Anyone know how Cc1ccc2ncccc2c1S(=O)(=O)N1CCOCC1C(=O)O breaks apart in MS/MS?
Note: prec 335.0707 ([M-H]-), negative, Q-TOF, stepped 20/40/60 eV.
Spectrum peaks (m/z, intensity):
strong (>30%): 206.0286 [C10H8NO2S-] 142.0666 [C10H8N-]
medium (5-30%): 335.0706 [C15H15N2O5S-] 247.0551 [C12H11N2O2S-] 227.1191 222.0229 188.0176 [C10H6NOS-] 160.0222 [C9H6NS-] 158.0616
weak (<5%): 291.0819 [C14H15N2O3S-]
